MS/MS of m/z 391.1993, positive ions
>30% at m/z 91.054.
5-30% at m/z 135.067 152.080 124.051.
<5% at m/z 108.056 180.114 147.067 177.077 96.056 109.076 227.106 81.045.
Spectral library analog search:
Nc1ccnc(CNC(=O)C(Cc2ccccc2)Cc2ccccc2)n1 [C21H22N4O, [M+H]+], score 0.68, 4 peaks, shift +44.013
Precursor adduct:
[M+H]+
Which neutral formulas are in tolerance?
C16H33ClF2N2O2S (+0.2 ppm), C20H22N8O (+0.9 ppm), C14H24F2N8O3 (-4.9 ppm), C16H27F5N2O3 (-5.5 ppm), C18H30O9 (+7.8 ppm); 82 CHNOPSFCl formulas within 10 ppm
Which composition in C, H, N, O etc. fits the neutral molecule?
C20H22N8O
Main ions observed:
180.114 C9H14N3O+, 109.076 C6H9N2+, 91.054 C7H7+
Indicative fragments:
91.054 = benzyl/tropylium
Structure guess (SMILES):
Cc1nn(Cc2ccccc2)c(C)c1C1COCCN1c1nccn2nnnc12
Instrument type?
Bruker timsTOF Pro 2
Energy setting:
40 eV
Collision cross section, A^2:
191.8
